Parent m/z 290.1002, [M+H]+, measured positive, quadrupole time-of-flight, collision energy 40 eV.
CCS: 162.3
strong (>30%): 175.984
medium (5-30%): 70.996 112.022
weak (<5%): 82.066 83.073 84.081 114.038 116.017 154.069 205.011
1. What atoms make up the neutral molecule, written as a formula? C11H19N3O2S2
2. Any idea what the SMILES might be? CNC1CCN(S(=O)(=O)c2sc(C)nc2C)CC1
